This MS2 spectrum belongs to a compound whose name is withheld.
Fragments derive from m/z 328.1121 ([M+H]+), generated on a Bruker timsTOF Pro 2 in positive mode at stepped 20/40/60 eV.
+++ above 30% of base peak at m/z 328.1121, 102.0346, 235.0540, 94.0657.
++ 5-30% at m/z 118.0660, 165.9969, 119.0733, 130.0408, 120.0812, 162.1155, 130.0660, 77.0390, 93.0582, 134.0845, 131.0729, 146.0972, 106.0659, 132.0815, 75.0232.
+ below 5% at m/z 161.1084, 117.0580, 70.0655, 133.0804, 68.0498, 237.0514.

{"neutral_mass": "327.1041", "precursor_ion": "C17H18N3O2S+", "fragments": "235.0540 C11H11N2O2S+, 102.0346 C7H4N+, 94.0657 C6H8N+", "diagnostic_ions": "77.0390 = phenyl", "formula": "C17H17N3O2S", "rdbe": "11", "groups": "aniline nitrogen; nitrile; sulfonamide; benzene ring; pyrrolidine", "smiles": "N#Cc1ccc(S(=O)(=O)N2CCC(Nc3ccccc3)C2)cc1"}
